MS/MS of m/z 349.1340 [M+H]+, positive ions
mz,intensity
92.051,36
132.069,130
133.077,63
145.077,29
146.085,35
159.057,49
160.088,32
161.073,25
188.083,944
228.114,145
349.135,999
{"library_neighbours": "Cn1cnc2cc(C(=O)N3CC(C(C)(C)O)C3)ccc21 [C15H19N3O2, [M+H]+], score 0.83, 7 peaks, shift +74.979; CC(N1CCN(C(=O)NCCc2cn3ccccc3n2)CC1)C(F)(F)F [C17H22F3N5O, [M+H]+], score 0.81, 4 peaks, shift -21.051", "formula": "C16H20N4O3S", "fragments": "228.114 C13H14N3O+; 188.083 C10H10N3O+; 132.069 C8H8N2+", "rdbe": "9", "smiles": "Cc1ccc2ncc(C(=O)N3CCC(S(=O)(=O)NC4CC4)C3)n2c1", "instrument": "Bruker timsTOF Pro 2", "collision_energy": "stepped 20/40/60 eV", "ccs": "180.4"}
